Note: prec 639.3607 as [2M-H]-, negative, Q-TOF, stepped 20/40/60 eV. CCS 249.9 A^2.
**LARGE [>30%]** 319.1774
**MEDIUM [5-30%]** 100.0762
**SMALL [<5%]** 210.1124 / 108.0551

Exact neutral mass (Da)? 320.1848. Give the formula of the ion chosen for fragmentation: C32H47N8O6-. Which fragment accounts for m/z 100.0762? C5H10NO-. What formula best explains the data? C16H24N4O3. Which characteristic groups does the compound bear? carboxylic acid; amide. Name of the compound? (3S,4R)-3-(4-cyclopropyl-1H-1,2,3-triazol-1-yl)-4-(3-methylbutanamido)cyclopentane-1-carboxylic acid. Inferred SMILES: CC(C)CC(=O)NC1CC(C(=O)O)CC1n1cc(C2CC2)nn1.
